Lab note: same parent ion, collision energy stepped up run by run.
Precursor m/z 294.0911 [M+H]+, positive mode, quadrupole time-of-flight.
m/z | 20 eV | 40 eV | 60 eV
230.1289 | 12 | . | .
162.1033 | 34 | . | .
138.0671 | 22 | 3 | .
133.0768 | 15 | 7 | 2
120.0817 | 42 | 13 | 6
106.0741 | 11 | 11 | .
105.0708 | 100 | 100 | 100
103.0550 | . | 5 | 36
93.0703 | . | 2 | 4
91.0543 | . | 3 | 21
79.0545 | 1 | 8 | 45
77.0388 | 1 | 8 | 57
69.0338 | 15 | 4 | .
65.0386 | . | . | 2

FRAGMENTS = 105.0708 C8H9+, 103.0550 C8H7+, 91.0543 C7H7+, 79.0545 C6H7+, 77.0388 C6H5+
FORMULA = C13H15N3O3S
SMILES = Cc1cccc(CS(=O)(=O)Nc2noc(C3CC3)n2)c1
